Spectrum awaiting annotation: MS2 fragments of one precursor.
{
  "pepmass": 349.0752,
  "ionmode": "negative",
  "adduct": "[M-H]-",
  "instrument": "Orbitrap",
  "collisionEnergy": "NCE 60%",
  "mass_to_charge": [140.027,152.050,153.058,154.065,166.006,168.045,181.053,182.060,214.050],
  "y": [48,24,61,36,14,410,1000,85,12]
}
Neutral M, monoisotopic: 350.0822
Precursor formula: C20H14ClN2O2-
Exercise: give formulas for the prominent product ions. 182.060 C12H8NO-, 168.045 C11H6NO-, 153.058 C11H7N-
What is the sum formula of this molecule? C20H15ClN2O2
Resolved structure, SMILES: Cc1cc(Cl)ccc1NC(=O)CN1C(=O)c2cccc3cccc1c23
